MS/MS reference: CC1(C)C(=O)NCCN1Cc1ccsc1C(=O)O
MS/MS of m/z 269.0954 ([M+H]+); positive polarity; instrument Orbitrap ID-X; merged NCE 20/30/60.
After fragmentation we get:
85.0104|564 138.9845|79 141.0004|1000 166.0322|78 184.0428|102 198.0584|239 241.1008|773 269.0958|794
